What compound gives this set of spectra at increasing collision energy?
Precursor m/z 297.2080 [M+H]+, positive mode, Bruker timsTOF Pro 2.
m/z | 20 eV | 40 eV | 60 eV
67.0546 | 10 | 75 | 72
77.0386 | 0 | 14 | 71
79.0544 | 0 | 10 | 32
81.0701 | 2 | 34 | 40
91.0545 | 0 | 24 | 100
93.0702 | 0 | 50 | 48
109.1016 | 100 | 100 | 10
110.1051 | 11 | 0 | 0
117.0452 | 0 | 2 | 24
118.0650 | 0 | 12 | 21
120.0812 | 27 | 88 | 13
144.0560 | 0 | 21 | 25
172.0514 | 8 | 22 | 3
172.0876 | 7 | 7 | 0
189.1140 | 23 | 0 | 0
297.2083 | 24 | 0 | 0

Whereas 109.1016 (C8H13+) is the most intense fragment under gentle conditions, 91.0545 (C7H7+) prevails under harsh ones.
Question: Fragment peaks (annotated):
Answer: 189.1140 C10H13N4+, 120.0812 C8H10N+, 118.0650 C8H8N+, 109.1016 C8H13+, 93.0702 C7H9+, 91.0545 C7H7+, 81.0701 C6H9+, 79.0544 C6H7+
Question: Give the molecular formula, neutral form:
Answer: C18H24N4
Question: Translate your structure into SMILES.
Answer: CC12CC1CCCC2NCc1ccc(Cn2cncn2)cc1
